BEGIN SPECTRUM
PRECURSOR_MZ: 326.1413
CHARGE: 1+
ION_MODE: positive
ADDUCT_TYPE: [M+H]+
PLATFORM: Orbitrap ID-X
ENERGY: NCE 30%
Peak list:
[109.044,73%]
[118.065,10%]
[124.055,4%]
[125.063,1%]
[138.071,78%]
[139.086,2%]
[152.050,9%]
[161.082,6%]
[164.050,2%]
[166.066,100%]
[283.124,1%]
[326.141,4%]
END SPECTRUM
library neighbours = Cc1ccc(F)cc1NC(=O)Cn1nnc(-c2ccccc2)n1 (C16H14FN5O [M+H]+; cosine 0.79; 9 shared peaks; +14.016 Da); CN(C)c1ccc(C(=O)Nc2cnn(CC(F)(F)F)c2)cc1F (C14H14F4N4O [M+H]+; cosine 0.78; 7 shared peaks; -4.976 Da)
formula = C17H16FN5O
fragments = 166.066 C9H9FNO+; 161.082 C8H9N4+; 152.050 C8H7FNO+; 138.071 C8H9FN+; 124.055 C7H7FN+; 118.065 C8H8N+; 109.044 C7H6F+
diagnostic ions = 109.044 = fluorobenzyl
rdbe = 12
smiles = Cc1ccc(-c2nnn(CC(=O)N(C)c3ccc(F)cc3)n2)cc1
